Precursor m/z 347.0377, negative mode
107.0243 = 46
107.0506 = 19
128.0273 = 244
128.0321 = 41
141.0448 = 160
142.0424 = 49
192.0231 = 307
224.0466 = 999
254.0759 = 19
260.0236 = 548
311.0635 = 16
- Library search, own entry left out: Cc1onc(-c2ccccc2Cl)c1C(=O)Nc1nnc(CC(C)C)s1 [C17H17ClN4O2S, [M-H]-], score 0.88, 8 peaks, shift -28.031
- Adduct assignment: [M-H]-
- Formulas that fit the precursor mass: C8H12F4N6OS2 (-0.1 ppm), C15H13ClN4O2S (+0.6 ppm), C11H14FN4O4PS (-2.2 ppm), C16H12O9 (-9.1 ppm), C10H11Cl2FN8O (+9.4 ppm); 136 CHNOPSFCl formulas within 10 ppm
- Which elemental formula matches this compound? C15H13ClN4O2S
- Annotate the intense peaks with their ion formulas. 107.0243 C5H3N2O-
- Resolved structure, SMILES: CCc1nnc(NC(=O)c2c(-c3ccccc3Cl)noc2C)s1
- Instrument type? Bruker timsTOF Pro 2
- CE: 40 eV
- CCS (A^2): 181.8
